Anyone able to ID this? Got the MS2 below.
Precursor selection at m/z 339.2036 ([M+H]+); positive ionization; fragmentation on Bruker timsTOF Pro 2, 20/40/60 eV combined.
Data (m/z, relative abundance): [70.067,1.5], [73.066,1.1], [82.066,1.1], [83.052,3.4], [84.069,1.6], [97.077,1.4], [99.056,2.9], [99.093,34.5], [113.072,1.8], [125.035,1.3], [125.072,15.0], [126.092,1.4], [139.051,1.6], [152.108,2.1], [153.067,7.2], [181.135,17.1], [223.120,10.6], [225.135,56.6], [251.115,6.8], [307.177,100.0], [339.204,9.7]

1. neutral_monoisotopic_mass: 338.1954
2. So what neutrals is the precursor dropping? CH4O (methanol) to 307.177
3. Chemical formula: C16H26N4O4
4. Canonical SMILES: COC(C)(C)CC(=O)N1CCN(CC(=O)Nc2cc(C)on2)CC1
